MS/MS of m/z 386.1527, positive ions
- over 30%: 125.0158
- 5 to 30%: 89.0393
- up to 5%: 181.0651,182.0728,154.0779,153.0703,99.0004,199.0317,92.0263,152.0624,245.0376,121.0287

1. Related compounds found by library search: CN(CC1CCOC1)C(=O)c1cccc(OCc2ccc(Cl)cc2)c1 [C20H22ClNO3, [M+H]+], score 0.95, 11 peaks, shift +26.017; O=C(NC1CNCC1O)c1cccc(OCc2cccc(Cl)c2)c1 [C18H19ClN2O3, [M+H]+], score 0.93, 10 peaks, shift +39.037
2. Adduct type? [M+H]+
3. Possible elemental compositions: C14H26Cl2FN5O2 (+1.7 ppm), C11H25FN7O3PS (-1.8 ppm), C22H24ClNO3 (+2.5 ppm), C13H28N3O6PS (+4.6 ppm), C17H30ClF2NS2 (-5.7 ppm); 107 CHNOPSFCl formulas within 10 ppm
4. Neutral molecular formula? C22H24ClNO3
5. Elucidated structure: O=C(c1cccc(OCc2ccc(Cl)cc2)c1)N1CCCC2COCCC21
6. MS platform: Bruker timsTOF Pro 2
7. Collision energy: 60 eV
8. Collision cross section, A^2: 192.2
